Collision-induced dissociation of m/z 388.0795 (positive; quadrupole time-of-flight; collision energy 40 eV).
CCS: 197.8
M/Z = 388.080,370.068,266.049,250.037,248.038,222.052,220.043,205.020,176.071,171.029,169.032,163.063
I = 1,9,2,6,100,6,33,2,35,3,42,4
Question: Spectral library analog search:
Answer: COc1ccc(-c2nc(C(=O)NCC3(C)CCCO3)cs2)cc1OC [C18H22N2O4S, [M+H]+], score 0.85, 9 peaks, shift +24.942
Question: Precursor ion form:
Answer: [M+H]+
Question: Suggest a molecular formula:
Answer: C18H17N3O3S2
Question: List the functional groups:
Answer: amide, methoxy, benzene ring, thiazole
Question: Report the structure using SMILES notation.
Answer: COc1ccc(-c2nc(C(=O)Nc3nc4c(s3)CCC4)cs2)cc1OC
